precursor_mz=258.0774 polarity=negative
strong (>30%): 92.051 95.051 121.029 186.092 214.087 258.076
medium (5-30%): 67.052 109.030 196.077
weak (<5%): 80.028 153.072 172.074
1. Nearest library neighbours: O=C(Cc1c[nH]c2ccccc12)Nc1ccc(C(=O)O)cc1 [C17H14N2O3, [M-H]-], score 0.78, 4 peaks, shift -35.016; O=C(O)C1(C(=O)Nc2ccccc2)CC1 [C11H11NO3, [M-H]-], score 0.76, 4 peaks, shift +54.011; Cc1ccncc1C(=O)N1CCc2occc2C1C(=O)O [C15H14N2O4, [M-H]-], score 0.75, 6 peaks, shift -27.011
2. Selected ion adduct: [M-H]-
3. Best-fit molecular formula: C14H13NO4
4. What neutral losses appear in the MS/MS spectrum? CO2 (carbon dioxide) to 214.087
5. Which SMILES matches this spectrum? Cc1cc(C)c(C(=O)Nc2cccc(C(=O)O)c2)o1
6. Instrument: Bruker timsTOF Pro 2
7. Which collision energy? 20/40/60 eV combined
8. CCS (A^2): 171.2
